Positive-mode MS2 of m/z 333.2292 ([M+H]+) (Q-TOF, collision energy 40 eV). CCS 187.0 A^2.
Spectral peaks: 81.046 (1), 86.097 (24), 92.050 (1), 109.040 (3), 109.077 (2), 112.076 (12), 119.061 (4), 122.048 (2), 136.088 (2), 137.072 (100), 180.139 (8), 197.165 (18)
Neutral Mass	332.2212
Precursor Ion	C18H29N4O2+
Fragments	197.165 C11H21N2O+; 180.139 C11H18NO+; 137.072 C7H9N2O+; 112.076 C6H10NO+; 86.097 C5H12N+
Formula	C18H28N4O2
Rdbe	7
Groups	amide, piperidine, pyrazole
Smiles	CC(C)c1[nH]ncc1C(=O)NC1CCC(C(=O)N2CCCCC2)C1
Name	N-[(1S,3R)-3-(piperidine-1-carbonyl)cyclopentyl]-5-(propan-2-yl)-1H-pyrazole-4-carboxamide
